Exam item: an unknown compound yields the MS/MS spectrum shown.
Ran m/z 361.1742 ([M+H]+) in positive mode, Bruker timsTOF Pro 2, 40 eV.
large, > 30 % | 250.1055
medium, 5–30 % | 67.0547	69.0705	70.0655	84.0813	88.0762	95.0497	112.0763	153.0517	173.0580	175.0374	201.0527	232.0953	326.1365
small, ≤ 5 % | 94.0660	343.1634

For [M+H]+ the neutral molecule weighs 361.1742 - 1.0073 = 360.1669.
Formula: C17H23F3N2O3, +2.3 ppm, RDBE 6 (one of 69 candidates at 10 ppm).
Subformula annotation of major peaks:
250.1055 C11H15F3NO2+, loss of C6H9NO
232.0953 C11H13F3NO+, loss of C6H11NO2
201.0527 C10H8F3O+, loss of C7H16N2O2
112.0763 C6H10NO+, loss of C11H14F3NO2
88.0762 C4H10NO+, loss of C13H14F3NO2
84.0813 C5H10N+, loss of C12H14F3NO3
70.0655 C4H8N+, loss of C13H16F3NO3
Parts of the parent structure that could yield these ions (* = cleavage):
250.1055 *N(C)CC(O)COc1ccc(C(F)(F)F)cc1
232.0953 *C(COc1ccc(C(F)(F)F)cc1)CN(*)C
201.0527 *CC(*)COc1ccc(C(F)(F)F)cc1
112.0763 *C(=O)C1CCCC1N
Structure: CN(CC(O)COc1ccc(C(F)(F)F)cc1)C(=O)C1CCCC1N (C17H23F3N2O3).
